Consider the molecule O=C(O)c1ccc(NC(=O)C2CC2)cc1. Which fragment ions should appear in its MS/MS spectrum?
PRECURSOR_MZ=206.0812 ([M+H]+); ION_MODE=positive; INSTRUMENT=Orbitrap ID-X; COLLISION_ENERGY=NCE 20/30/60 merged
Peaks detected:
m/z 41.0384 (210) / 65.0382 (265) / 69.0331 (755) / 94.0648 (566) / 120.0442 (357) / 136.0391 (351) / 164.0342 (673) / 206.0814 (999)
